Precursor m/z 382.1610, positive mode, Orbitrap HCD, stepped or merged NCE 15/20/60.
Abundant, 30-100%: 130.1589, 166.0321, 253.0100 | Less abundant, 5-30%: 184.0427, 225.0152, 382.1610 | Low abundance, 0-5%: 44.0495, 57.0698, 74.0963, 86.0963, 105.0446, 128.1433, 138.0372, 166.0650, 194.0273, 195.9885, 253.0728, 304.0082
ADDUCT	[M+H]+
FORMULA	C18H27N3O2S2
SMILES	CCCCN(CCCC)C(=O)CSc1nc2sc(C)c(C)c2c(=O)[nH]1
